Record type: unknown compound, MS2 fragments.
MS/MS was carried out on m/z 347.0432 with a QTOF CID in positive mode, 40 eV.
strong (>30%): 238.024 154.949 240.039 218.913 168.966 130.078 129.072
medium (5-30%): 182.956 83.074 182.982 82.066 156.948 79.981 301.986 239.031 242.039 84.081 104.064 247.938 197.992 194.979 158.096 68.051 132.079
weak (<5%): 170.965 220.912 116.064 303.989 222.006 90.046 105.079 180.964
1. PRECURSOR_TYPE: [M+H]+
2. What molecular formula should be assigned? C13H19BrN2O2S
3. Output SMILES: CCNS(=O)(=O)N1CCC(c2ccc(Br)cc2)CC1
